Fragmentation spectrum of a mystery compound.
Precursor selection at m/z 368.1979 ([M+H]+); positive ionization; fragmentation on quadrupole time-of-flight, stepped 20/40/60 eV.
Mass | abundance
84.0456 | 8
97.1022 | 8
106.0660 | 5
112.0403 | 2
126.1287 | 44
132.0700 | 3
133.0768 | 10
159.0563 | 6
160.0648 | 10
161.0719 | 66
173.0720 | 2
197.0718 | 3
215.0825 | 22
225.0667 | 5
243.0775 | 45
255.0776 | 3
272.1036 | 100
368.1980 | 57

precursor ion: C21H26N3O3+
formula: C21H25N3O3
rdbe: 11
name: 1-(4-methylcyclohexyl)-N-[4-(1,3-oxazol-5-yl)phenyl]-5-oxopyrrolidine-3-carboxamide
smiles: CC1CCC(N2CC(C(=O)Nc3ccc(-c4cnco4)cc3)CC2=O)CC1
